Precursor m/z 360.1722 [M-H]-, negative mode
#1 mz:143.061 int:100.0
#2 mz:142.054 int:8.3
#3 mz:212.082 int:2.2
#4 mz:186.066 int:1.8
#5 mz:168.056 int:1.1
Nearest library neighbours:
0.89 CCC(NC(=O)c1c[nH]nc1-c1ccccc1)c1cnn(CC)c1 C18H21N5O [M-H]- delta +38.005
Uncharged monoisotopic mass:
361.1790
Which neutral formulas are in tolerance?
C15H28F4NO2P (+0.3 ppm), C22H23N3O2 (+1.2 ppm), C10H20F5N9 (+9.1 ppm); 59 CHNOPSFCl formulas within 10 ppm
Which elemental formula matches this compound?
C22H23N3O2
Which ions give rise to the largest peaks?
143.061 C9H7N2-; 142.054 C9H6N2-
Ring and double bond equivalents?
13
SMILES:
O=C(c1c[nH]c(-c2ccccc2)n1)N1CCCC(CO)(c2ccccc2)C1
Common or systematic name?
[3-phenyl-1-(2-phenyl-1H-imidazole-4-carbonyl)piperidin-3-yl]methanol
Which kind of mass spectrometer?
Bruker timsTOF Pro 2
Collision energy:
60 eV
CCS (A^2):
188.2
